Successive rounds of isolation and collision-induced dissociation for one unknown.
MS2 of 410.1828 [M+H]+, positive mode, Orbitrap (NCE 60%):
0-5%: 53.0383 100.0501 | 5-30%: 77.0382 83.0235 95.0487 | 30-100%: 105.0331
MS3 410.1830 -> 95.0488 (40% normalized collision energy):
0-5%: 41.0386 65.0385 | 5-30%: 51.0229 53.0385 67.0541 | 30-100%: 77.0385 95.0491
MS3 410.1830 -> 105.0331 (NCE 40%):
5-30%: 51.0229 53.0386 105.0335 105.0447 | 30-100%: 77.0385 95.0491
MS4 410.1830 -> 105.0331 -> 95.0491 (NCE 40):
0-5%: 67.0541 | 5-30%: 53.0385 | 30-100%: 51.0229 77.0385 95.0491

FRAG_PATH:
C21H24N5O4+ -(C14H19N5O3)-> C7H5O+
Q: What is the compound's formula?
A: C21H23N5O4
Q: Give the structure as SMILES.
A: N(C(=O)c1ccccc1)c1cc(OCC)c(Nc2nc(=O)[nH]nc2C)cc1OCC
